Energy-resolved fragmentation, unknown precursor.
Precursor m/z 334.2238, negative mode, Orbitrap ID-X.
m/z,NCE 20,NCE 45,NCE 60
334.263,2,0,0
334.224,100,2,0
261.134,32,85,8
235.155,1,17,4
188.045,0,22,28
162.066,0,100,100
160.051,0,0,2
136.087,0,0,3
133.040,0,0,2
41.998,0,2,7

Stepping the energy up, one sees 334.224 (C17H28N5O2-) lose its lead to 162.066 (C8H8N3O-).
State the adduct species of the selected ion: [M-H]-
Which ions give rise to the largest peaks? 261.134 C13H17N4O2-; 235.155 C12H19N4O-; 188.045 C9H6N3O2-; 162.066 C8H8N3O-
Molecular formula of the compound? C17H29N5O2
Compound: N'-(5-{[(diethylamino)carbonyl]amino}-2,6-dimethyl-3-pyridinyl)-N,N-diethylurea
Q: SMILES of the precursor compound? CCN(CC)C(=O)Nc1cc(NC(=O)N(CC)CC)c(C)nc1C
